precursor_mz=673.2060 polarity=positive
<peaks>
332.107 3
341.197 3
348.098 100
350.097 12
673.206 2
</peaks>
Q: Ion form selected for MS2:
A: [2M+Na]+
Q: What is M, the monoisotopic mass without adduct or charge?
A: 325.1081
Q: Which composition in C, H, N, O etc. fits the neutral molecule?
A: C16H20ClNO4
Q: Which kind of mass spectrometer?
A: Bruker timsTOF Pro 2
Q: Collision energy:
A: 20 eV
Q: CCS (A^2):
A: 262.0
